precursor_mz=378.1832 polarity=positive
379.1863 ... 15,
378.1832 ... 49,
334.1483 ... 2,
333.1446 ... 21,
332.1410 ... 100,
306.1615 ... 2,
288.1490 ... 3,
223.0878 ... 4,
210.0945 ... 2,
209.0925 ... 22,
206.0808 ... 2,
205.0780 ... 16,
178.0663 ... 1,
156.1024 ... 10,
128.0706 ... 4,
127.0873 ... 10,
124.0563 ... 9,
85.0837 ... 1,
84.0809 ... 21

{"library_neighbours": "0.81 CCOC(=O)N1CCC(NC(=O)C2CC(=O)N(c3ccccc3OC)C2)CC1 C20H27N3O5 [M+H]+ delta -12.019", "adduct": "[M+H]+", "neutral_mass": "377.1751", "candidate_formulas": "C20H20FN7 (-1.3 ppm), C19H24FN3O4 (+2.2 ppm), C18H27F3NO2P (+7.4 ppm), C16H24N7O2P (+8.0 ppm), C22H26ClF2N (+9.9 ppm); 71 CHNOPSFCl formulas within 10 ppm", "formula": "C19H24FN3O4", "precursor_ion": "C19H25FN3O4+", "smiles": "CCOC(=O)N1CCC(NC(=O)C2CC(=O)N(c3ccccc3F)C2)CC1", "instrument": "Bruker timsTOF Pro 2", "collision_energy": "20 eV", "ccs": "181.7"}
